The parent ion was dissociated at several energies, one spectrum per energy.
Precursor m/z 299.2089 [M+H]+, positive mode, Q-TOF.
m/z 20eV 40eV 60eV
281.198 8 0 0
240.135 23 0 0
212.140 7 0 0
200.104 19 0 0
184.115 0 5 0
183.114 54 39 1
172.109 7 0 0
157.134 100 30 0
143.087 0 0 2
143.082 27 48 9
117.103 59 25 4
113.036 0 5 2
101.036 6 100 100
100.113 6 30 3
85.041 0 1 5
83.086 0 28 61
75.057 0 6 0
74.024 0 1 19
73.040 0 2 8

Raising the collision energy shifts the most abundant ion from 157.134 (C8H17N2O+) to 101.036 (C3H5N2O2+).
Give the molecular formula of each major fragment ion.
240.135 C11H18N3O3+; 200.104 C8H14N3O3+; 183.114 C9H15N2O2+; 157.134 C8H17N2O+; 143.082 C6H11N2O2+; 117.103 C5H13N2O+; 101.036 C3H5N2O2+; 100.113 C6H14N+
What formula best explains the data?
C14H26N4O3
Proposed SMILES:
CC(C)NC(=O)CNC(=O)NCC(=O)NC1CCCCC1
Molecule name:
2-({[(cyclohexylcarbamoyl)methyl]carbamoyl}amino)-N-(propan-2-yl)acetamide
